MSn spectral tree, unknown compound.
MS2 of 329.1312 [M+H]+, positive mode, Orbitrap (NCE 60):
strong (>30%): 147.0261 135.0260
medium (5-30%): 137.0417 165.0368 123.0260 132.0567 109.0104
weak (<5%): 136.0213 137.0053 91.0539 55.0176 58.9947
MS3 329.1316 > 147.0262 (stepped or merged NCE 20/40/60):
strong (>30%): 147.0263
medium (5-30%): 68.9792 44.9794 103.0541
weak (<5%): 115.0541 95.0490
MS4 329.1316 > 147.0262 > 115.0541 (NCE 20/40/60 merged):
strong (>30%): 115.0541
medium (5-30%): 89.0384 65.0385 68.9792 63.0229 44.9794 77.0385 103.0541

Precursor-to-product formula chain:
C18H21N2O2S+ -(C9H14N2O2)-> C9H7S+ -(S)-> C9H7+
Formula: C18H20N2O2S
Smiles: CCSc1ccccc1C(=O)N1CC(Oc2ccnc(C)c2)C1
